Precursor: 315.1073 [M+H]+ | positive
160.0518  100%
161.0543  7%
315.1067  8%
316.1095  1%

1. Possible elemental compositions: C16H15FN4S (-0.4 ppm), C13H13F3N4O2 (+3.1 ppm), C8H16F2N6O3S (+8.8 ppm); 54 CHNOPSFCl formulas within 10 ppm
2. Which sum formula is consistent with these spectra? C13H13F3N4O2
3. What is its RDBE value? 8
4. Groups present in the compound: amide; methoxy; pyrazole; pyrimidine; trifluoromethyl
5. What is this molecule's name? 3-methoxy-1-{6-methylpyrazolo[1,5-a]pyrimidine-3-carbonyl}-3-(trifluoromethyl)azetidine
6. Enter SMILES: COC1(C(F)(F)F)CN(C(=O)c2cnn3cc(C)cnc23)C1
7. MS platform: Bruker timsTOF Pro 2
8. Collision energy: 20 eV
